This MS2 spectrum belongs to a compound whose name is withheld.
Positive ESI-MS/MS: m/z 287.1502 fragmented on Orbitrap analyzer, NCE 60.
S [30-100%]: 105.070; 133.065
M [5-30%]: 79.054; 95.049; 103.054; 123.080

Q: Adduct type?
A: [M+H]+
Q: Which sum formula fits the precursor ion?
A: C15H19N4O2+
Q: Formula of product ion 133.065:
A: C9H9O+
Q: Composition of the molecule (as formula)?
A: C15H18N4O2
Q: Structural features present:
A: amide; alcohol; benzene ring
Q: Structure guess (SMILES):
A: Cc1ccc(C)c(C(=O)N2CC(n3cc(CO)nn3)C2)c1
